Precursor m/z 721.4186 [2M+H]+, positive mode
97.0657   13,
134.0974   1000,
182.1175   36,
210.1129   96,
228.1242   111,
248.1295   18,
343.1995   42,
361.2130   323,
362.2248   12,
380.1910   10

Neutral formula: C20H28N2O4
Annotate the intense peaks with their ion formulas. 361.2130 C20H29N2O4+; 228.1242 C11H18NO4+; 210.1129 C11H16NO3+; 182.1175 C10H16NO2+; 134.0974 C9H12N+
Structural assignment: CCCC(CNC(=O)C1CCC(=O)N(c2ccc(C)c(C)c2)C1)C(=O)O
Instrument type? Bruker timsTOF Pro 2
CE: 60 eV
CCS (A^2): 269.2
